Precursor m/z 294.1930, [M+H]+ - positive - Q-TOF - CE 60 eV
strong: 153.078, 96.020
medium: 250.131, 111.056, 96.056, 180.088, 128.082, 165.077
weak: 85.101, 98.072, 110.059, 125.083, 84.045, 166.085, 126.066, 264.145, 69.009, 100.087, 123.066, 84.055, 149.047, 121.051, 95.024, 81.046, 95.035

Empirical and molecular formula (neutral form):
C14H23N5O2
Write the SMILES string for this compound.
O=C(NCc1nnc2n1CCN(C)C2=O)C(C)(CC)CC
